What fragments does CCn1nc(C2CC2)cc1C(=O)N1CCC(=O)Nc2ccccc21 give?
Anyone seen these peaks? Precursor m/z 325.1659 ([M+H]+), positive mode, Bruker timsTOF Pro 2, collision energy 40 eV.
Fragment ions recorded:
237.1140|4 = C14H13N4+
225.1141|17 = C13H13N4+
163.0875|58 = C9H11N2O+
147.0563|12 = C8H7N2O+
145.0767|4 = C9H9N2+
135.0561|100 = C7H7N2O+
119.0613|6 = C7H7N2+
77.0391|10 = C6H5+
Ion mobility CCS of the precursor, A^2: 177.3
